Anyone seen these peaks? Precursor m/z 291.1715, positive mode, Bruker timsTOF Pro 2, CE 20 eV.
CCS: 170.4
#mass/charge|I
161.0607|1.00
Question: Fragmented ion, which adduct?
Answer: [M+H]+
Question: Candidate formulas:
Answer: C13H23FN2O4 (+0.1 ppm), C9H22N8OS (+1.7 ppm), C16H22N2O3 (+4.1 ppm), C10H23N6O2P (+7.6 ppm), C13H23F5O (-9.2 ppm); 16 CHNOPSFCl formulas within 10 ppm
Question: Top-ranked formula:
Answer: C16H22N2O3
Question: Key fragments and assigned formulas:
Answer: 161.0607 C10H9O2+
Question: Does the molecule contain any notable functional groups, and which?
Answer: amide; methoxy; secondary amine; benzene ring; furan
Question: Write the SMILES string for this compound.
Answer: COc1cccc2cc(CNC(C(N)=O)C(C)(C)C)oc12
